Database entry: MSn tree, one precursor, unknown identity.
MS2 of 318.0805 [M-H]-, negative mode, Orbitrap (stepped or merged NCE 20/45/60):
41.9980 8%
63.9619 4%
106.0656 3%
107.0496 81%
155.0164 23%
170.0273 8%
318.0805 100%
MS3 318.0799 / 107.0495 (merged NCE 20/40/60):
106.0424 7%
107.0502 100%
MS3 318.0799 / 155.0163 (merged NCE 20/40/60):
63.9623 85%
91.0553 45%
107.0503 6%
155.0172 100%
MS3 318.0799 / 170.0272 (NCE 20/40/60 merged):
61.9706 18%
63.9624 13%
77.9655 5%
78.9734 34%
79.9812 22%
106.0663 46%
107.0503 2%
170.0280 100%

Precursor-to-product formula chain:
C16H16NO4S-, minus C9H9NO3S gives C7H7O-
C16H16NO4S-, minus C9H9NO2 gives C7H7O2S-
C16H16NO4S-, minus C9H8O2 gives C7H8NO2S-
1. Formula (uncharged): C16H17NO4S
2. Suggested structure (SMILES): Cc1ccc(S(=O)(=O)NC(=O)COc2ccccc2C)cc1
